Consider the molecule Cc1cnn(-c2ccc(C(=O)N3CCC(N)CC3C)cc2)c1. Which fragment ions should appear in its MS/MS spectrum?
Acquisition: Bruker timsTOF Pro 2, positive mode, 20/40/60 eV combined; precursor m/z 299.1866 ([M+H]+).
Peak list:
90.035 = 24 <C6H4N+>
103.055 = 36
128.063 = 29
130.066 = 81 <C9H8N+>
142.054 = 83 <C9H6N2+>
156.069 = 42 <C10H8N2+>
157.077 = 138 <C10H9N2+>
185.072 = 1000 <C11H9N2O+>
299.187 = 57 <C17H23N4O+>
